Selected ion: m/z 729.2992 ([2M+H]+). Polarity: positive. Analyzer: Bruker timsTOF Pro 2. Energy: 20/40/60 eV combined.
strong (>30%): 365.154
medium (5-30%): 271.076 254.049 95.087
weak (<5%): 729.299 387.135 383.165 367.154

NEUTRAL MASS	364.1457
FORMULA	C18H24N2O4S
PRECURSOR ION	C36H49N4O8S2+
FRAGMENTS	254.049 C11H12NO4S+, 95.087 C7H11+
SMILES	c1(S(=O)(=O)CC(=O)N(C)C)ccc(C(=O)N2C3CCC2(C)CC3)cc1
NAME	N,N-dimethyl-2-(4-{1-methyl-7-azabicyclo[2.2.1]heptane-7-carbonyl}benzenesulfonyl)acetamide
